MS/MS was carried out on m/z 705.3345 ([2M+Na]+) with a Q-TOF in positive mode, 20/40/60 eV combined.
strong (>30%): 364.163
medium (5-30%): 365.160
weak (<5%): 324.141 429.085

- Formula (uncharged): C17H22F3N3O
- What's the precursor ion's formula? C34H44F6N6NaO2+
